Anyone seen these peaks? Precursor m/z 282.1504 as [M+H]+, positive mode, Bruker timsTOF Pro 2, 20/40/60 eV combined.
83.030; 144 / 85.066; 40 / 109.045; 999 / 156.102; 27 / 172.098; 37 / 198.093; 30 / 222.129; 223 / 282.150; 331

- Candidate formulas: C15H20FNO3 (+1.4 ppm), C10H24ClN5S (-3.5 ppm), C9H21FN5O2P (+5.1 ppm), C10H23N3O4S (+7.8 ppm); 16 CHNOPSFCl formulas within 10 ppm
- Formula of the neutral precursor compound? C15H20FNO3
- Structure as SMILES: COC(=O)CN(Cc1cccc(F)c1)CC1CCCO1
